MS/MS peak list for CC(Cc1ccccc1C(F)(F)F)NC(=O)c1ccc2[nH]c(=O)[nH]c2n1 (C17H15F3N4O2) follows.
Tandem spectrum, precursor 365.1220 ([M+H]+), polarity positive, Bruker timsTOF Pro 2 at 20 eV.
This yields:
365.1229:420[C17H16F3N4O2+] 325.1098:87[C17H14FN4O2+] 305.1039:92[C17H13N4O2+] 179.0576:101[C7H7N4O2+] 164.0880:47 162.0309:999[C7H4N3O2+] 161.0466:36 134.0355:35
